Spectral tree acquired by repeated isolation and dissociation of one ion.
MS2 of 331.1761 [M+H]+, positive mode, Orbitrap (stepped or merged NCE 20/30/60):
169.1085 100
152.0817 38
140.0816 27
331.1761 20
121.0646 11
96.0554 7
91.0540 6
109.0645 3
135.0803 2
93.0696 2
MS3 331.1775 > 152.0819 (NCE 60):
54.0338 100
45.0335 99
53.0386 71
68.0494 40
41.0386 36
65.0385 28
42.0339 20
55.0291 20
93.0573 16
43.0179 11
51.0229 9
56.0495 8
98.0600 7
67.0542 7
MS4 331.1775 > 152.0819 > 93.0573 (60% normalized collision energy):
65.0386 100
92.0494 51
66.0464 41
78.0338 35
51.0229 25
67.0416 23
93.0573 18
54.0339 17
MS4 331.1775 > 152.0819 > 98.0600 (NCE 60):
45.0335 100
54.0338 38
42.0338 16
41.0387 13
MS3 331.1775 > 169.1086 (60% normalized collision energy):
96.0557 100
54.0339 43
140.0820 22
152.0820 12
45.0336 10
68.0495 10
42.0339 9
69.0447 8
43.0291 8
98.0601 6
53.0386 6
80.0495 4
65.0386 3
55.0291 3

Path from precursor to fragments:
C17H23N4O3+ -(C10H13NO2)-> C7H10N3O+ -(C2H2N2)-> C5H8NO+
C17H23N4O3+ -(C10H10O2)-> C7H13N4O+
Identify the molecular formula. C17H22N4O3. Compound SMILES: COc1ccccc1CCC(=O)NCc1nnc2n1CCOCC2.
